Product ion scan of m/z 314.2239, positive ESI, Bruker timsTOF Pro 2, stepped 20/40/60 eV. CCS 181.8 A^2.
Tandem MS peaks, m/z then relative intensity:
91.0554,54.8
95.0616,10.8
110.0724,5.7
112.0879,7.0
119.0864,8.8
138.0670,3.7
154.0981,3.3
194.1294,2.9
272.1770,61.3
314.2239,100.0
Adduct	[M+H]+
Neutral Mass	313.2154
Precursor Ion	C19H28N3O+
Fragments	272.1770 C16H22N3O+, 119.0864 C9H11+, 112.0879 C5H10N3+, 95.0616 C5H7N2+, 91.0554 C7H7+
Neutral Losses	C3H6 (propene) to 272.1770
Diagnostic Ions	91.0554 = benzyl/tropylium
Formula	C19H27N3O
Rdbe	8
Groups	amide, benzene ring, pyrazole
Smiles	C(CC)(CC(=O)Nc1c(C)nn(C(C)C)c1C)c1ccccc1
Name	N-[3,5-dimethyl-1-(propan-2-yl)-1H-pyrazol-4-yl]-3-phenylpentanamide
